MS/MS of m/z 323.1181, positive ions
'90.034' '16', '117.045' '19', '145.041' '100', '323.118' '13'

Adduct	[M+H]+
Formula	C14H18N4O3S
Fragments	145.041 C8H5N2O+, 117.045 C7H5N2+
Smiles	CCNS(=O)(=O)C1CCN(C(=O)c2cccc3cn[nH]c23)C1
Instrument	Bruker timsTOF Pro 2
Collision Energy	stepped 20/40/60 eV
Ccs	172.1
